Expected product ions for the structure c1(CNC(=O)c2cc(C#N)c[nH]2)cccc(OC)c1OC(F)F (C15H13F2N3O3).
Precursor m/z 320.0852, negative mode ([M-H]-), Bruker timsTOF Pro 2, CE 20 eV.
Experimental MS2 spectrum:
strong (>30%): 144.0205 320.0862 [C15H12F2N3O3-]
medium (5-30%): 134.0361 [C6H4N3O-] 221.0593 236.0831 [C14H10N3O-] 253.0619 [C14H9N2O3-] 270.0894 [C14H12N3O3-] 280.0736 [C15H10N3O3-]
weak (<5%): 91.0305 [C5H3N2-] 162.0556 [C9H8NO2-] 252.0784 [C14H10N3O2-] 265.0489 [C14H7N3O3-] 300.0794 [C15H11FN3O3-]
